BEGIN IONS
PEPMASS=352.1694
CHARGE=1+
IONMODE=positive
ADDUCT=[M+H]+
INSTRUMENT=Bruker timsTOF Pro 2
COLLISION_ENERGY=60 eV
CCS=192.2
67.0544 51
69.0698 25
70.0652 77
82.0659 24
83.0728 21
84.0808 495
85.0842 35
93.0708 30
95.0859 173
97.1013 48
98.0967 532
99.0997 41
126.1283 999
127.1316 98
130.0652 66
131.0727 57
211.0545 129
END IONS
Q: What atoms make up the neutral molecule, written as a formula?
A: C17H25N3O3S
Q: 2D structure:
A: CCC1CCCCN1CC(=O)N1CCc2cc(S(N)(=O)=O)ccc21
Q: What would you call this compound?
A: 1-[2-(2-ethylpiperidin-1-yl)acetyl]-2,3-dihydro-1H-indole-5-sulfonamide
